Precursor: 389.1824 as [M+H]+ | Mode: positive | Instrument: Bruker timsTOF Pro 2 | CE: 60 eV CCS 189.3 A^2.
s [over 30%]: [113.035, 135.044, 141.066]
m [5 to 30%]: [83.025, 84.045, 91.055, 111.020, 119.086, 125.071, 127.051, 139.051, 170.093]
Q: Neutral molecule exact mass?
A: 388.1747
Q: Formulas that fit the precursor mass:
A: C19H24N4O5 (+1.2 ppm), C17H32ClF2O3P (+1.4 ppm), C18H35Cl2FOS (-4.8 ppm); 99 CHNOPSFCl formulas within 10 ppm
Q: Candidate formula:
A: C19H24N4O5
Q: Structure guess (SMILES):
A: CN1C(=O)NC2(CCN(C(=O)NCC(C)(C)c3ccc4c(c3)OCO4)C2)C1=O
